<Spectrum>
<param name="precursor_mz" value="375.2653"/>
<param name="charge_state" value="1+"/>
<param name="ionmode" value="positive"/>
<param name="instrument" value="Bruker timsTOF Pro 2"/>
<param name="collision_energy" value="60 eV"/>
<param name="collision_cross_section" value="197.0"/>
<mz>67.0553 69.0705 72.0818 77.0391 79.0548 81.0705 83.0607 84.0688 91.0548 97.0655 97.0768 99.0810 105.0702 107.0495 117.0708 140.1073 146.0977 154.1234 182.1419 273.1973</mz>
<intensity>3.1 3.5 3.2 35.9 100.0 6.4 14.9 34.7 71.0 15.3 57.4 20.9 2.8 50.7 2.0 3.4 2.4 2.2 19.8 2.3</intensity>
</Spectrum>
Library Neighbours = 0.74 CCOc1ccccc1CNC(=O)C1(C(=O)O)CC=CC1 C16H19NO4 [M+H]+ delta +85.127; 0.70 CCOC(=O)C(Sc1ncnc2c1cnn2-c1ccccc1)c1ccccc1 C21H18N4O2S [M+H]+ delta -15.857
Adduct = [M+H]+
Formula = C22H34N2O3
Smiles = CC(C)(C)OC(C(=O)N1CCN(CC2CCOCC2)CC1)c1ccccc1
Name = 2-(tert-butoxy)-1-{4-[(oxan-4-yl)methyl]piperazin-1-yl}-2-phenylethan-1-one
